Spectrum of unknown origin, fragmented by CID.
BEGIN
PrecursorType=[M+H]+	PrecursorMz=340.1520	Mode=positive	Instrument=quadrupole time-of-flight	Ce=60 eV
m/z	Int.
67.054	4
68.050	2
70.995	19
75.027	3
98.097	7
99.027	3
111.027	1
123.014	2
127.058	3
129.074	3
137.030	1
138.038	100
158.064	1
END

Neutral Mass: 339.1439
Precursor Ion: C16H26N3OS2+
Fragments: 138.038 C7H8NS+; 99.027 C5H7S+; 98.097 C6H12N+; 70.995 C3H3S+; 67.054 C5H7+
Formula: C16H25N3OS2
Rdbe: 6
Groups: urea; thioether; thiazole
Smiles: CCSC1CCC(N(C)C(=O)NCc2csc(C3CC3)n2)C1
